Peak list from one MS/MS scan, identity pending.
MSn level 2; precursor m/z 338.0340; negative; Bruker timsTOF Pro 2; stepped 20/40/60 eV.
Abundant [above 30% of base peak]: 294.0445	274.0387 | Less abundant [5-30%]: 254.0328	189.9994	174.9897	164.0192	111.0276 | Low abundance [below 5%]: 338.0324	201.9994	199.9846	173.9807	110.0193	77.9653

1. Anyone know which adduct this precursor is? [M-H]-
2. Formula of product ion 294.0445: C11H14F2NO2S2-
3. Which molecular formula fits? C12H15F2NO4S2
4. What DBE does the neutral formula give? 5
5. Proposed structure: Cc1cc(C)c(S(=O)(=O)N2CCC(F)(F)C(C(=O)O)C2)s1
